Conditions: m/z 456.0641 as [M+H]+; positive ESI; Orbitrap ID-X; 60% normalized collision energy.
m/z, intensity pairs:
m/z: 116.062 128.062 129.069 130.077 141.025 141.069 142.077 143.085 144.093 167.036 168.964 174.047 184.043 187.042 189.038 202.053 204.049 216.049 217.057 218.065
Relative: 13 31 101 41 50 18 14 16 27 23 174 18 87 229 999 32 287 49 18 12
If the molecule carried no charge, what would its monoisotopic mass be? 455.0569. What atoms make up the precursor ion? C18H18BrF3N5O+. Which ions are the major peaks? 204.049 C6H5F3N5+; 189.038 C6H4F3N4+; 168.964 C7H6Br+. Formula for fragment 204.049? C6H5F3N5+. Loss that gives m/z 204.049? C12H13BrO. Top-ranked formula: C18H17BrF3N5O. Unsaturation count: 11. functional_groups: aniline nitrogen; benzene ring; trifluoromethyl; aryl bromide. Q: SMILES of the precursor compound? FC(F)(F)c1nnc2ccc(NCC3(c4cccc(Br)c4)CCOCC3)nn12.
